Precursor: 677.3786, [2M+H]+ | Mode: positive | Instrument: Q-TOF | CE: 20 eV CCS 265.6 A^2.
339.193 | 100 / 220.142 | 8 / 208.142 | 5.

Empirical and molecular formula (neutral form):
C18H22N6O
Enter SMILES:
CCN1C(=O)CCC(CNc2cc(C#N)ccn2)C1c1cnn(C)c1
